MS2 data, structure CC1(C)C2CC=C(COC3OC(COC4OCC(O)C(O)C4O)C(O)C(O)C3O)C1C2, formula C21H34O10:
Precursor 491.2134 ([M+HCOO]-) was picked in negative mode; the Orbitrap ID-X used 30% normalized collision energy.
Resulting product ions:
>30%:
71.0135, 89.0241, 101.0241, 131.0347, 149.0453, 161.0453, 313.1640, 445.2062
5-30%:
44.9978, 59.0135, 113.0245, 191.0552
